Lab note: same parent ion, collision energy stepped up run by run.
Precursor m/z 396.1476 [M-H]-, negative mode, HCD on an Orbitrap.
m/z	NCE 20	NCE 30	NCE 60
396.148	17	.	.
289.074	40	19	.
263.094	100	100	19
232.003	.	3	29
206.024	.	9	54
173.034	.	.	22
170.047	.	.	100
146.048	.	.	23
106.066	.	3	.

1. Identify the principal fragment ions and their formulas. 289.074 C15H14ClN2O2-, 232.003 C11H5ClN2O2-, 170.047 C10H6N2O-
2. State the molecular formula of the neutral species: C22H24ClN3O2
3. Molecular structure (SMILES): Cc1cccc(NC(=O)CCc2nc3cc(Cl)ccc3n(CC(C)C)c2=O)c1
